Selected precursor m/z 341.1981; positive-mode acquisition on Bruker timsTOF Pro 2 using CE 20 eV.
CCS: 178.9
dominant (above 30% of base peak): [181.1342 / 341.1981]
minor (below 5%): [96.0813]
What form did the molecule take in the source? [M+H]+
Formula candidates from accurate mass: C12H24N10S (+0.6 ppm), C19H24N4O2 (+2.6 ppm), C16H25F5N2 (-8.7 ppm); 37 CHNOPSFCl formulas within 10 ppm
Molecular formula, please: C19H24N4O2
Looking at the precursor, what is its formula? C19H25N4O2+
Which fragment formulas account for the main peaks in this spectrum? 181.1342 C10H17N2O+
Anyone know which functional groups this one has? lactam; tertiary amine; benzene ring; piperidine
Exam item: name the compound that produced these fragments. 1-{1-[2-(3-phenyl-1,2,4-oxadiazol-5-yl)ethyl]piperidin-3-yl}pyrrolidin-2-one
What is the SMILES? O=C1CCCN1C1CCCN(CCc2nc(-c3ccccc3)no2)C1
